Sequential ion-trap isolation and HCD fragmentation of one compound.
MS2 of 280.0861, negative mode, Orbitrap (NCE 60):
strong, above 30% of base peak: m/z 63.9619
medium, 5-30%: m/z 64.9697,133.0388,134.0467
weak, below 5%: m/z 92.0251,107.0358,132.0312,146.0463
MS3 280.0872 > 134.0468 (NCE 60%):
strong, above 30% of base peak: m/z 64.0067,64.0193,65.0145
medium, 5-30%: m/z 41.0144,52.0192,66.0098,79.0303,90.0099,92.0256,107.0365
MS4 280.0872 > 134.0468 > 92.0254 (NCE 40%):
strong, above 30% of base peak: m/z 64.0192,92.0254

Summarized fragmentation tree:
C11H14N5O2S- -(C6H10O2S)-> C5H4N5- -(CH2N2)-> C4H2N3-
What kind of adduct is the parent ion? [M-H]-
Provide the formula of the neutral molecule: C11H15N5O2S
What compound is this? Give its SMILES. C(Nc1ncnc2[nH]ncc12)C1CCS(=O)(=O)CC1
